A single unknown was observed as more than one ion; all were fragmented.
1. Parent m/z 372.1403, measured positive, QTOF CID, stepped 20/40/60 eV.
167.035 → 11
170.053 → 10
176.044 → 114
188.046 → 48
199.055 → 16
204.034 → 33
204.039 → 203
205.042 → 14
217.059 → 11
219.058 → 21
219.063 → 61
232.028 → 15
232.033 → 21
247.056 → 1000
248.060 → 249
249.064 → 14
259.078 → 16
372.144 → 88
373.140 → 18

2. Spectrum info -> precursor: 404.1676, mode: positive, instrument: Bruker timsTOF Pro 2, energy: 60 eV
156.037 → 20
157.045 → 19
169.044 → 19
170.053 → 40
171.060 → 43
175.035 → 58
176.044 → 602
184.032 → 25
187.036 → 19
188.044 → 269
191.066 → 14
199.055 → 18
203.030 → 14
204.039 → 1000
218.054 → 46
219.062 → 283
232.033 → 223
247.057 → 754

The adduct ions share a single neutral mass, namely 403.1592 from 372.1403 as [M+H-CH3OH]+; 403.1603 from 404.1676 as [M+H]+.
formula	C22H23F2NO4
fragments	from the [M+H-CH3OH]+ precursor, 247.056 C14H9F2O2+; 219.063 C13H9F2O+; 204.039 C12H6F2O+; 176.044 C11H6F2+
smiles	C1(N(CC(C)C(=O)OC)C(=O)c2ccc(-c3ccc(OC)cc3F)cc2F)CC1
